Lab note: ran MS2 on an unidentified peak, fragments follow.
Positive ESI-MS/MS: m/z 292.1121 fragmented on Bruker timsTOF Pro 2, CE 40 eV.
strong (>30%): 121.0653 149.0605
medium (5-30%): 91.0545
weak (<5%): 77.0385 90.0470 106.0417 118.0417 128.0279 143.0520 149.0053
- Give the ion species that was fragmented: [M+H]+
- Candidate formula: C14H17N3O2S
- Top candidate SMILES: S(Cc1ccc(C(=O)OC)cc1)c1nc(C(C)C)n[nH]1
